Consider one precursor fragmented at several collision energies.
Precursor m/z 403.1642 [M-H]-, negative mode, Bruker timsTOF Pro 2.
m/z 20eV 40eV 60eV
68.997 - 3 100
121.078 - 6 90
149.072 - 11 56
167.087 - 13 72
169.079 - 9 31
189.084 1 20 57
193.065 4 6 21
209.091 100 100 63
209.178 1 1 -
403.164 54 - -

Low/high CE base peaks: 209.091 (C8H12F3N2O-) / 68.997 (CF3-).
{"fragments": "209.091 C8H12F3N2O-; 193.065 C14H9O-; 169.079 C8H10FN2O-; 167.087 C13H11-; 149.072 C8H9N2O-; 68.997 CF3-", "formula": "C22H23F3N2O2", "smiles": "O=C(NCC(F)(F)F)C1CCN(C(=O)Cc2ccc(-c3ccccc3)cc2)CC1"}
